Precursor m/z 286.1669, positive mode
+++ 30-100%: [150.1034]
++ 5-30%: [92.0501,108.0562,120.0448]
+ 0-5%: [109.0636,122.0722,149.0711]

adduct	[M+H]+
formula	C15H19N5O
fragments	150.1034 C8H12N3+, 108.0562 C5H6N3+, 92.0501 C6H6N+
smiles	c1c(C)cncc1C(=O)NCCc1nnc2n1CCCC2
name	5-methyl-N-(2-{5H,6H,7H,8H-[1,2,4]triazolo[4,3-a]pyridin-3-yl}ethyl)pyridine-3-carboxamide
instrument	Bruker timsTOF Pro 2
collision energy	40 eV
ccs	172.6
